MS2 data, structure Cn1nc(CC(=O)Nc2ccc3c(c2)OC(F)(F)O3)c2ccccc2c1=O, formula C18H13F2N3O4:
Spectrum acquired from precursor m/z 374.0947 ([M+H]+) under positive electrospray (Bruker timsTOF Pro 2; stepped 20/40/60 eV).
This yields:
103.0414:14.1 / 103.0547:9.1 / 106.0294:7.8 / 108.0250:11.3 / 145.0772:32.9 / 146.0604:52.3 / 155.0617:23.5 / 173.0717:100.0 /
180.0096:24.6 / 183.0450:18.5 / 354.0900:84.2 / 374.0942:30.4
